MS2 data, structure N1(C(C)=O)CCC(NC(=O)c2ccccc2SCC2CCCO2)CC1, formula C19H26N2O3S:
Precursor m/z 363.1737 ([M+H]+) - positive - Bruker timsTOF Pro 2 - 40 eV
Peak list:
mz=84.081, y=295; mz=87.044, y=254; mz=109.011, y=72; mz=126.092, y=421; mz=135.026, y=65; mz=137.006, y=1000;
mz=139.003, y=60; mz=147.027, y=23; mz=152.017, y=34; mz=203.054, y=24; mz=277.101, y=98
